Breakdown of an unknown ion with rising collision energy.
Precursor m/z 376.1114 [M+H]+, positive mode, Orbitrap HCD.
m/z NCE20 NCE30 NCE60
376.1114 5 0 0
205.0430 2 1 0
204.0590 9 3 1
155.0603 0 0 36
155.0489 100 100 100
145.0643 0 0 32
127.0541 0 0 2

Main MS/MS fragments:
155.0489 C11H7O+
Determine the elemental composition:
C21H17N3O2S
Suggested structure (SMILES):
O=C(NCCNC(=O)c1cccc2ccccc12)c1nc2ccccc2s1
